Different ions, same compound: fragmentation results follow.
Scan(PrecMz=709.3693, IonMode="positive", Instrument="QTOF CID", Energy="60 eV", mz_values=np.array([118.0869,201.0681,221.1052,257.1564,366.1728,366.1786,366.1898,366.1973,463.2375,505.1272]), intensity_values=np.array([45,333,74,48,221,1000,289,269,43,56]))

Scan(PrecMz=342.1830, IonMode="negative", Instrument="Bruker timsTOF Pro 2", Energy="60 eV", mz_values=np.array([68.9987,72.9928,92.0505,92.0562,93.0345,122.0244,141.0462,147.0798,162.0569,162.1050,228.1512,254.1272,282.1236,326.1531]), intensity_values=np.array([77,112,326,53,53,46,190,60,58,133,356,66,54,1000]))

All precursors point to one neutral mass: 343.1900 from 709.3693 as [2M+Na]+; 343.1903 from 342.1830 as [M-H]-.
formula	C19H25N3O3
fragments	from the [2M+Na]+ precursor, 366.1786 C19H25N3NaO3+, 221.1052 C13H14N2Na+
smiles	C1(C(=O)Nc2c(C)c(C(C)(C)C)nn2-c2ccccc2)COCCO1
